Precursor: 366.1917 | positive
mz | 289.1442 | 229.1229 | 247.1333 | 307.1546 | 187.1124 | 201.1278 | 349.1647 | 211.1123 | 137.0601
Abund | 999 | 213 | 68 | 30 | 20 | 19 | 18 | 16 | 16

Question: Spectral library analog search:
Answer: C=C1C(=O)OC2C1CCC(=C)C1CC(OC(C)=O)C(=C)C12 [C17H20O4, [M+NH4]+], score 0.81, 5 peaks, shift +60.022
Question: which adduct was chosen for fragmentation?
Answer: [M+NH4]+
Question: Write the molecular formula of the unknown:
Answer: C19H24O6
Question: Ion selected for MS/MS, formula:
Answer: C19H28NO6+
Question: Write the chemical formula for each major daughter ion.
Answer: 289.1442 C17H21O4+, 247.1333 C15H19O3+, 229.1229 C15H17O2+
Question: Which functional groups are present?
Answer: ester; ketone; furan
Question: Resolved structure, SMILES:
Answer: c12c(C)coc1C(=O)C1C(OC(C)=O)CCC(C)C1(C)C2OC(C)=O
Question: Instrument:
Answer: Orbitrap ID-X
Question: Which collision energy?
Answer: NCE 20
